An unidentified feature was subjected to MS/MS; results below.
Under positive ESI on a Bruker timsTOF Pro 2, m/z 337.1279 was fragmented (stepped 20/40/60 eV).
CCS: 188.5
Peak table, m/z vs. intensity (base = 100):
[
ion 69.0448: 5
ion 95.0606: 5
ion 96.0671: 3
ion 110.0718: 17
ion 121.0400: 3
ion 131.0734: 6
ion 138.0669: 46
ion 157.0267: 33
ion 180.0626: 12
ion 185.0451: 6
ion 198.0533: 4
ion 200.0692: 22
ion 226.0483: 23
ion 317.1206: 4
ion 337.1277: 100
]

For [M+H]+ the neutral molecule weighs 337.1279 - 1.0073 = 336.1206.
Mass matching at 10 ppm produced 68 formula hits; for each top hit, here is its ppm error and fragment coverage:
C11H13FN10O2 -0.2 ppm, 100%
C16H15F3N4O +2.5 ppm, 100%
C10H17FN6O6 +3.8 ppm, 100%
Fragments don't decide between C16H15F3N4O and C11H13FN10O2 here. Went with C16H15F3N4O (+2.5 ppm, RDBE 10).
Fragment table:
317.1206 C16H15F2N4O+, loss of hydrogen fluoride (FH)
226.0483 C11H7F3NO+, loss of C5H9N3
200.0692 C10H9F3N+, loss of C6H7N3O
198.0533 C10H7F3N+, loss of C6H9N3O
138.0669 C6H8N3O+, loss of C10H8F3N
121.0400 C6H5N2O+, loss of C10H11F3N2
110.0718 C5H8N3+, loss of C11H8F3NO
95.0606 C5H7N2+, loss of C11H9F3N2O
Cleavage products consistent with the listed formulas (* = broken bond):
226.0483 *C(=O)c1cc2cc(C(F)(F)F)ccc2n1C
200.0692 *c1cc2cc(C(F)(F)F)ccc2n1C
198.0533 *c1cc2cc(C(F)(F)F)ccc2n1C
138.0669 *C(=O)Nc1c(C)n[nH]c1C
In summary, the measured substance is Cc1n[nH]c(C)c1NC(=O)c1cc2cc(C(F)(F)F)ccc2n1C, of composition C16H15F3N4O.
